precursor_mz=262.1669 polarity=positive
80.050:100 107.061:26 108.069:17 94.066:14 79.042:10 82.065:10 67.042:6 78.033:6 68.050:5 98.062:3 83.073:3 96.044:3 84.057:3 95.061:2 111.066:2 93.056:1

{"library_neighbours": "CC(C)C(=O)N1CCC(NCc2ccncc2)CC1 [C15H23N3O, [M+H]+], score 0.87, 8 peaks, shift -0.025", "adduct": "[M+H]+", "candidate_formulas": "C13H19N5O (+2.5 ppm), C11H24N3O2P (-3.8 ppm), C12H23NO5 (+7.7 ppm); 7 CHNOPSFCl formulas within 10 ppm", "formula": "C13H19N5O", "fragments": "108.069 C6H8N2+; 107.061 C6H7N2+; 80.050 C5H6N+", "groups": "methoxy, tertiary amine, pyrrolidine", "smiles": "COC1CN(Cc2cc[nH]c2)CC1c1cn(C)nn1", "name": "4-[(3S,4S)-4-methoxy-1-[(1H-pyrrol-3-yl)methyl]pyrrolidin-3-yl]-1-methyl-1H-1,2,3-triazole", "instrument": "Bruker timsTOF Pro 2", "collision_energy": "60 eV", "ccs": "158.6"}
